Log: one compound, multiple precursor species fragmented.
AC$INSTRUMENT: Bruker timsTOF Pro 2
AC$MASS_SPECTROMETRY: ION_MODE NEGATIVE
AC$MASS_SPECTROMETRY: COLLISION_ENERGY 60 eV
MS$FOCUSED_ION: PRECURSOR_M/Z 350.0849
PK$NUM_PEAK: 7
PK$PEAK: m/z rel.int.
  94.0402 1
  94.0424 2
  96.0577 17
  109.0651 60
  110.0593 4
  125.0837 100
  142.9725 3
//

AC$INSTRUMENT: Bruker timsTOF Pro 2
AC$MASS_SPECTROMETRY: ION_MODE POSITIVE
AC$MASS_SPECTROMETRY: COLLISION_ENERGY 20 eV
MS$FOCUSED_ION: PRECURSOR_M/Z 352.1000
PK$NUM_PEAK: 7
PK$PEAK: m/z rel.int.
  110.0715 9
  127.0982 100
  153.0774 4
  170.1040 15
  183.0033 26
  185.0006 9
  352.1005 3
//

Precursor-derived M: 351.0922 from 350.0849 as [M-H]-, 351.0927 from 352.1000 as [M+H]+.
Formula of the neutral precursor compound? C15H18ClN5OS
Product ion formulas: from the [M+H]+ precursor, 183.0033 C9H8ClS+, 170.1040 C6H12N5O+, 153.0774 C6H9N4O+, 127.0982 C5H11N4+, 110.0715 C5H8N3+
Best-matching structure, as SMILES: C1CSc2ccc(Cl)cc2C1NC(=O)NCc1n[nH]c(CC)n1
